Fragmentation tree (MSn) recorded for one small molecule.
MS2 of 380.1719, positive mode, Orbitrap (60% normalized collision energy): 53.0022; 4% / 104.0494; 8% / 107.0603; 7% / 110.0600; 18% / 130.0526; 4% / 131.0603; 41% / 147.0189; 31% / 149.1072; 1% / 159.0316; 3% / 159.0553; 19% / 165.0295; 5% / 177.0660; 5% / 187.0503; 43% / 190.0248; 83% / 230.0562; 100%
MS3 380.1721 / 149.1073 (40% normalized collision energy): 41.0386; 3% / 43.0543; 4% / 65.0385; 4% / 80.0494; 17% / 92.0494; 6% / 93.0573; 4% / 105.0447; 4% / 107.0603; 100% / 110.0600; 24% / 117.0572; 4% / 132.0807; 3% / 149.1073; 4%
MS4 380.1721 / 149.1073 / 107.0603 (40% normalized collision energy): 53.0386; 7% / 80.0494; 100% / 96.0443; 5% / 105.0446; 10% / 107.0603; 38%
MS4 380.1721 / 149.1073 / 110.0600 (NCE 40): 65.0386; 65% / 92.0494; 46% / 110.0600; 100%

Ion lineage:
C20H22N5O3+, minus C11H9N3O3 gives C9H13N2+, minus C3H6 gives C6H7N2+
Q: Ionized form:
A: [M+H]+
Q: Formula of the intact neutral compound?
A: C20H21N5O3
Q: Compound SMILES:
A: CC(C)N(Cc1ccccn1)C(=O)c1cnc2c(c1)c(=O)[nH]c(=O)n2C1CC1
